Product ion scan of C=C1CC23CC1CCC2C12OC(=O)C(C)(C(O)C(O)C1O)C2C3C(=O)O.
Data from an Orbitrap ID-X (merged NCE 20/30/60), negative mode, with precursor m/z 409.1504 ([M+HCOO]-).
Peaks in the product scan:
215.143 16 "C15H19O-"; 257.153 24 "C17H21O2-"; 303.122 18 "C17H19O5-"; 363.143 100 "C19H23O7-"
